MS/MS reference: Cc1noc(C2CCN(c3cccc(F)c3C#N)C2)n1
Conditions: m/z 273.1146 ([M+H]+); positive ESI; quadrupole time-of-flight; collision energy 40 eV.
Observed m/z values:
dominant, 30-100%: 200.051 187.068 [C11H8FN2+] 172.056 [C11H7FN+] 147.036 [C8H4FN2+] 125.072 [C6H9N2O+]
intermediate, 5-30%: 215.063 [C12H8FN2O+] 189.083 [C11H10FN2+] 186.060 173.055 149.051 [C8H6FN2+] 146.041 [C9H5FN+] 145.045 [C10H6F+] 140.051 133.046 [C9H6F+] 83.025 [C3H3N2O+] 69.034
CCS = 154.5
